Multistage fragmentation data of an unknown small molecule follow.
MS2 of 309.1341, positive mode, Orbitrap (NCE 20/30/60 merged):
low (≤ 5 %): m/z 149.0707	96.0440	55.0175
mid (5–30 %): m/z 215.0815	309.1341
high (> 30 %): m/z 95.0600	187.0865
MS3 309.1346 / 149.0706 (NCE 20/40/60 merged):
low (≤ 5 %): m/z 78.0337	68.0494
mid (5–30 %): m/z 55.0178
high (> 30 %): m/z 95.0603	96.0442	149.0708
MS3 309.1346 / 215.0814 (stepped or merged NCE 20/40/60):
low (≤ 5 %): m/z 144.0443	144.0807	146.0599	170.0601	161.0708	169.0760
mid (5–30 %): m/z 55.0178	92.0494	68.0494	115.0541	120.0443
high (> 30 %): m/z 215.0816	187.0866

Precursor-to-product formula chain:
C17H17N4O2+, minus C9H8N2O gives C8H9N2O+
C17H17N4O2+, minus C5H6N2 gives C12H11N2O2+
1. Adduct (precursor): [M+H]+
2. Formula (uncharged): C17H16N4O2
3. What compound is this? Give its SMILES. c1(CCCC(=O)Nc2ccncc2)nc(=O)c2ccccc2[nH]1
